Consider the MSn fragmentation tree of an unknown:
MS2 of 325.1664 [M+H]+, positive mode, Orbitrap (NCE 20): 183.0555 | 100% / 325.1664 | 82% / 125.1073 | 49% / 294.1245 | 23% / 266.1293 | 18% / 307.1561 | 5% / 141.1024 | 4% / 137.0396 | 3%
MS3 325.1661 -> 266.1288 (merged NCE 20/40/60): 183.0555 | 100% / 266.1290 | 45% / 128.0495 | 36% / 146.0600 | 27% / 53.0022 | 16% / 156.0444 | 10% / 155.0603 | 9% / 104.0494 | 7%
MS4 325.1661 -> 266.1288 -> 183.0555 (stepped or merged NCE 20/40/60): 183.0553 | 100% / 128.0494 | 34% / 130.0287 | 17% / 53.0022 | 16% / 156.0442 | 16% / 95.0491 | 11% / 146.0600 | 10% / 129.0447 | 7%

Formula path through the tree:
C18H21N4O2+ -(C2H5NO)-> C16H16N3O+ -(C5H9N)-> C11H7N2O+
Formula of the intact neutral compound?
C18H20N4O2
What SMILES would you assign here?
CNC(=O)C1CCCN(C(=O)c2cncnc2-c2ccccc2)C1
